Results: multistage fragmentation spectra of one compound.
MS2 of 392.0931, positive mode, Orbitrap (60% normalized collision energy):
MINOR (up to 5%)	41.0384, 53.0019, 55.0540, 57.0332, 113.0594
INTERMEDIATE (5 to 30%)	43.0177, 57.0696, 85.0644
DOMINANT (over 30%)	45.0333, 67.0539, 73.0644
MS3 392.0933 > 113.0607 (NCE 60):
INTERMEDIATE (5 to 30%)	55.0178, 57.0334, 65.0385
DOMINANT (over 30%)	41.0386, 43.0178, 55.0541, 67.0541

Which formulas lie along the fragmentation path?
C16H23ClNO6S+ -(C10H14ClNO4S)-> C6H9O2+
{"adduct": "[M+H]+", "formula": "C16H22ClNO6S", "smiles": "COCC(C)Oc1ccc(Cl)cc1S(=O)(=O)NC(=O)C1CCCOC1"}
